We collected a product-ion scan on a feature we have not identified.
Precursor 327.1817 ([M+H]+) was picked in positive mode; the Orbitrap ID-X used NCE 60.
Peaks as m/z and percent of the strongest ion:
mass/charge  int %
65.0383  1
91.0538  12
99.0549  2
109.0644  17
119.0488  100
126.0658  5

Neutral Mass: 326.1743
Precursor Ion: C18H23N4O2+
Fragments: 126.0658 C5H8N3O+; 119.0488 C8H7O+; 91.0538 C7H7+
Formula: C18H22N4O2
Rdbe: 10
Groups: amide; methoxy; benzene ring; piperidine; pyrimidine
Smiles: N1(C(=O)c2cccc(C)c2)CCC(Nc2cc(OC)ncn2)CC1
